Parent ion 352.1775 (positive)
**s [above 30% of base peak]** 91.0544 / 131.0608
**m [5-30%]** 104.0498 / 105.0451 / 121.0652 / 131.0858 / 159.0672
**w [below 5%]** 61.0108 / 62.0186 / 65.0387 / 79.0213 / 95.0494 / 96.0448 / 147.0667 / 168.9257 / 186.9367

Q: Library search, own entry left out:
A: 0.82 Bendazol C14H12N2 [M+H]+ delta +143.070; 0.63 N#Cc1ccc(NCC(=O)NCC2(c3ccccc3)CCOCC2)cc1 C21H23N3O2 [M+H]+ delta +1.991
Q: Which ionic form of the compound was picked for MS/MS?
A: [M+H]+
Q: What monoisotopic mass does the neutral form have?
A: 351.1695
Q: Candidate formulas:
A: C10H23FN9O2P (+1.7 ppm), C19H21N5O2 (+2.0 ppm), C8H24ClF2N9O2 (-2.1 ppm), C15H26FNO7 (+2.5 ppm), C14H22ClN9 (+4.4 ppm); 21 CHNOPSFCl formulas within 5 ppm
Q: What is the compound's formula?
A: C19H21N5O2
Q: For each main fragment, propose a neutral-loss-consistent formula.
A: 159.0672 C8H7N4+; 131.0858 C10H11+; 91.0544 C7H7+
Q: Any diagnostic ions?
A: 91.0544 = benzyl/tropylium
Q: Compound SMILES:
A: CC(O)(CCc1ccccc1)C(=O)NCc1nc(-c2ccccn2)n[nH]1
Q: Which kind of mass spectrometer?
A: Orbitrap ID-X
Q: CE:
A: 60% (normalized)
